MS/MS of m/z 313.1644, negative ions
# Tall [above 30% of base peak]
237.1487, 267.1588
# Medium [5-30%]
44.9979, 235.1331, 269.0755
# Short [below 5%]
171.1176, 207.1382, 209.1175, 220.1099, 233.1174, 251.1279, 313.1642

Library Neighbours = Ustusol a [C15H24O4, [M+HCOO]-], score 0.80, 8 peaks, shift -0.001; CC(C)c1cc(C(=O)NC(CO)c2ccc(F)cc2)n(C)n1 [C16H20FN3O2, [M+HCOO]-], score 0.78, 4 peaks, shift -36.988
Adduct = [M+HCOO]-
Candidate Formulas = C9H25N4O3P (-0.9 ppm), C10H25ClN4O2 (-1.5 ppm), C15H24O4 (-4.7 ppm); 7 CHNOPSFCl formulas within 5 ppm
Formula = C15H24O4
Np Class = Terpenoids / Sesquiterpenoids
Groups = ketone, alcohol
Smiles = C1(C)=CC(=O)C2C(C)(C)CC(O)CC2(C)C1(O)CO
Name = Ustusol b
Reported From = Aspergillus ustus, Aspergillus insuetus
Instrument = Orbitrap ID-X
Collision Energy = NCE 15
